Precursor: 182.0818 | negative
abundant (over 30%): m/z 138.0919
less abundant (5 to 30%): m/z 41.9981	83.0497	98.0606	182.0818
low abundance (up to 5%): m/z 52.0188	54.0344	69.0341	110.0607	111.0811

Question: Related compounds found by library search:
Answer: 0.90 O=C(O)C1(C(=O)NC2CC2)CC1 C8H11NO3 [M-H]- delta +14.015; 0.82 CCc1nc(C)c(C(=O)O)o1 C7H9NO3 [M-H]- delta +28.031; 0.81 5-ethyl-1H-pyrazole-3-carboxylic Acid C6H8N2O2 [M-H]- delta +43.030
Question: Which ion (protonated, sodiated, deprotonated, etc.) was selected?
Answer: [M-H]-
Question: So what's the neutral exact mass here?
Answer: 183.0895
Question: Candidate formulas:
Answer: C7H15F2NS (-1.4 ppm), C4H14ClN5O (+2.1 ppm), C9H13NO3 (-2.5 ppm)
Question: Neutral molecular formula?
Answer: C9H13NO3
Question: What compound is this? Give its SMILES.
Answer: O=C(O)C1(C(=O)NC2CC2)CCC1
Question: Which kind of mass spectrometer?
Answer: Orbitrap ID-X
Question: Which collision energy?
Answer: stepped or merged NCE 15/20/60
